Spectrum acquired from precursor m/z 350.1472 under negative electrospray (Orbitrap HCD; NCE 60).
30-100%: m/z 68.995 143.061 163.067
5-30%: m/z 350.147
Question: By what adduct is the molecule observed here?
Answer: [M-H]-
Question: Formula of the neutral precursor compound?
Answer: C18H20F3N3O
Question: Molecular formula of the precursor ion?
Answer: C18H19F3N3O-
Question: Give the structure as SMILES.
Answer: O=C(Cn1nc(C(F)(F)F)c2c1CCCC2)NCCc1ccccc1
